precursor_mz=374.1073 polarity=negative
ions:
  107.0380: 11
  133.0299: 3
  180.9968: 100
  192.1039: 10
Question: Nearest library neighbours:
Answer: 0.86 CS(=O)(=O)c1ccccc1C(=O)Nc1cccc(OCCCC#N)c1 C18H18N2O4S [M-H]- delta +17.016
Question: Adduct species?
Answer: [M-H]-
Question: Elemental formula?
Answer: C19H21NO5S
Question: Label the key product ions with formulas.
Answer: 192.1039 C11H14NO2-, 180.9968 C8H5O3S-, 107.0380 C6H5NO-
Question: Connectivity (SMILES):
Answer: CS(=O)(=O)c1ccccc1C(=O)Nc1cccc(OCC2CCCO2)c1
Question: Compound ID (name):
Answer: 2-methanesulfonyl-N-{3-[(oxolan-2-yl)methoxy]phenyl}benzamide
Question: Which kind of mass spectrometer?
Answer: Bruker timsTOF Pro 2
Question: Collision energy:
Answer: 20/40/60 eV combined
Question: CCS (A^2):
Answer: 191.7
